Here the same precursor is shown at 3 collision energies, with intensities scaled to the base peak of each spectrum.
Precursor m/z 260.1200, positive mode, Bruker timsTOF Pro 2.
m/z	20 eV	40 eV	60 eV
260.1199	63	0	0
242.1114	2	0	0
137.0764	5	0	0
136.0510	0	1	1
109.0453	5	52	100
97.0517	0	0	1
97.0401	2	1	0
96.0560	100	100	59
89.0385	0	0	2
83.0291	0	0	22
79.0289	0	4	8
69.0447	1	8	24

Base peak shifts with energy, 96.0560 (C4H6N3+) first, then 109.0453 (C7H6F+) at the top of the ramp.
Question: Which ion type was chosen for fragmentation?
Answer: [M+H]+
Question: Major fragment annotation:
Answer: 109.0453 C7H6F+, 96.0560 C4H6N3+
Question: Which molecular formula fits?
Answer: C14H14FN3O
Question: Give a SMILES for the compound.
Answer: CC(Cc1cccc(F)c1)C(=O)Nc1cnccn1
